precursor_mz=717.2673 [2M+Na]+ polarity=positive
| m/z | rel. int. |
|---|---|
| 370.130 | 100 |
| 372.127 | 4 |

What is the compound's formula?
C18H22ClN3O2
Precursor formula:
C36H44Cl2N6NaO4+
Instrument:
Bruker timsTOF Pro 2
CE:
40 eV
Collision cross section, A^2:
260.8
